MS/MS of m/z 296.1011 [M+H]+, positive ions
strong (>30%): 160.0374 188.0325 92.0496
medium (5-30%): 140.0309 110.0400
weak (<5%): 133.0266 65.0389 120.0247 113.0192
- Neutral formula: C14H12F3N3O
- Annotate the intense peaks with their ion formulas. 188.0325 C8H5F3NO+; 160.0374 C7H5F3N+; 92.0496 C6H6N+
- The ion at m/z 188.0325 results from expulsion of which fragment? C6H8N2
- SMILES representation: O=C(NCc1ccccn1)c1ccc(C(F)(F)F)nc1C
- MS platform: Bruker timsTOF Pro 2
- CE: 40 eV
- Collision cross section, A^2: 167.6
